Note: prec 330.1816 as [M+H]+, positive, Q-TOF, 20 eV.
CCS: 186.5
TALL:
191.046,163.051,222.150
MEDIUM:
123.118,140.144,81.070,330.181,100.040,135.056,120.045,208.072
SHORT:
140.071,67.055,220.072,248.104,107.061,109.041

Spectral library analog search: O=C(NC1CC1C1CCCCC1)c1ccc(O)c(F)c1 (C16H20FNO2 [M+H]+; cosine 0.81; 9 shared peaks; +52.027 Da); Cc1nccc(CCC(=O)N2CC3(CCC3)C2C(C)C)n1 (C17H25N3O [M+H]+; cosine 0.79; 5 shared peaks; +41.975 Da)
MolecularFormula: C18H23N3O3
Rings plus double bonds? 9
Structure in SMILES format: O=C(CCc1nc(-c2ccoc2)no1)NC1CC1C1CCCCC1
